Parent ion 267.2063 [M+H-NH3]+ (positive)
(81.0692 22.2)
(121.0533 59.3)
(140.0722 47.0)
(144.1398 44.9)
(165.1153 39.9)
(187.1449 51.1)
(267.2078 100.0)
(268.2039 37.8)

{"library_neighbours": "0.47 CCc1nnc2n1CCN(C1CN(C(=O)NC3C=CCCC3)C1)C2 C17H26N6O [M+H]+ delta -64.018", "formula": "C15H29N3O2", "fragments": "187.1449 C9H19N2O2+; 140.0722 C7H10NO2+; 121.0533 C7H7NO+", "smiles": "NCC1CCC(NC(=O)N2CCCC(CCO)CC2)C1", "instrument": "Bruker timsTOF Pro 2", "collision_energy": "stepped 20/60 eV", "ccs": "163.1"}
